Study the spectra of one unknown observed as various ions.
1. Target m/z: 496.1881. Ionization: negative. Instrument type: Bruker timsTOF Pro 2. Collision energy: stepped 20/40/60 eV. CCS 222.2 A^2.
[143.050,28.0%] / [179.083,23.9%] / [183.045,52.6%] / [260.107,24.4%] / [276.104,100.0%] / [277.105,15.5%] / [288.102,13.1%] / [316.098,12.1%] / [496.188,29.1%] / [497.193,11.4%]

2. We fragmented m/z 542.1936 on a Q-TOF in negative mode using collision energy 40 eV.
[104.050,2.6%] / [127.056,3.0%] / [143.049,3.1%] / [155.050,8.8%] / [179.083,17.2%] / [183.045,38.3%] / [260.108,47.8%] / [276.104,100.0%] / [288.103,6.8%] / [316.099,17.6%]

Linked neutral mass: 497.1954 from 496.1881 as [M-H]-, 497.1954 from 542.1936 as [M+HCOO]-
FORMULA	C29H27N3O5
FRAGMENTS	from the [M+HCOO]- precursor, 316.099 C20H14NO3-, 276.104 C18H14NO2-, 260.108 C18H14NO-, 183.045 C12H7O2-, 179.083 C9H11N2O2-
SMILES	c1cccc(CNC(=O)c2cc3ccccc3cc2OCC(=O)N2CCN(C(=O)c3ccco3)CC2)c1
